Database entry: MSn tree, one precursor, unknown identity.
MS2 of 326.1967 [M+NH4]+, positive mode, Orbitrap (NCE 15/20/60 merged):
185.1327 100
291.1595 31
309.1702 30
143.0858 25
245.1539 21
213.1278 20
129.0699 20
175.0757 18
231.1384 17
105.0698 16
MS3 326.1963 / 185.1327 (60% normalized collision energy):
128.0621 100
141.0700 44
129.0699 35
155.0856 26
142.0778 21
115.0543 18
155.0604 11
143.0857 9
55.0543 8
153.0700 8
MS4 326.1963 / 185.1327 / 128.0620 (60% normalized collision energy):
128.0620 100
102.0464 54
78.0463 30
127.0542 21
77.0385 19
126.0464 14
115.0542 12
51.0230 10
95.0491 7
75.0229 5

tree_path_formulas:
C17H28NO5+, minus C3H11NO5 gives C14H17+, minus C4H9 gives C10H8+
What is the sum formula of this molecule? C17H24O5
Classification: Lipids and lipid-like molecules > Prenol lipids > Terpene lactones
Can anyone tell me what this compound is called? Inulicin
Structure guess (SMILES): C=C1C(=O)OC2CC(C)=C(C(C)CCCOC(C)=O)C(O)C12
